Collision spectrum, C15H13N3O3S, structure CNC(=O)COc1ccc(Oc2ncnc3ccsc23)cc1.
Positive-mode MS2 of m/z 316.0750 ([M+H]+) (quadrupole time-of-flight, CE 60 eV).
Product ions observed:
major, over 30%:
136.010 [C6H4N2S+]
moderate, 5 to 30%:
98.007 108.999 126.002 135.002 [C6H3N2S+] 153.012 [C6H5N2OS+] 187.033
minor, up to 5%:
70.996 76.019 77.039 [C6H5+] 79.055 [C6H7+] 82.983 93.035 [C6H5O+] 120.045 [C7H6NO+]
